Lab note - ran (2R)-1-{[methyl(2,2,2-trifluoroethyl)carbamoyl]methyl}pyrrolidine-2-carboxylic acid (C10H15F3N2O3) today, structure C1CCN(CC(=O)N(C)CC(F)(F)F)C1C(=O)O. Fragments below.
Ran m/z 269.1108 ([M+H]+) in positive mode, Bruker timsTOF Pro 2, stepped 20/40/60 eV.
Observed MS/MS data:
low, 0-5%: 126.0529; 154.0486; 166.0857
mid, 5-30%: 70.0655
high, 30-100%: 82.0654; 100.0766; 128.0715; 223.1058; 269.1107
CCS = 154.5
